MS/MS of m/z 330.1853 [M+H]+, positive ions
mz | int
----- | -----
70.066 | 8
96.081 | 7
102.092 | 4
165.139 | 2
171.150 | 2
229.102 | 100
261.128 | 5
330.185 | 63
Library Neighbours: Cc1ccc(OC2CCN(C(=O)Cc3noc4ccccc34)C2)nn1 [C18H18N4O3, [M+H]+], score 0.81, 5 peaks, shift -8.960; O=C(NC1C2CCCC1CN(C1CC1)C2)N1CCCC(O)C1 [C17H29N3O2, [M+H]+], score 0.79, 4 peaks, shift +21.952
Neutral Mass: 329.1773
Formula: C15H27N3O3S
Diagnostic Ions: 70.066 = pyrrolinium (proline/pyrrolidine immonium)
Rdbe: 4
Smiles: C(C)N(CC)C(=O)C1CCCN1S(=O)(=O)CC(C)(C)CC#N
Instrument: Bruker timsTOF Pro 2
Collision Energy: stepped 20/40/60 eV
Ccs: 171.4
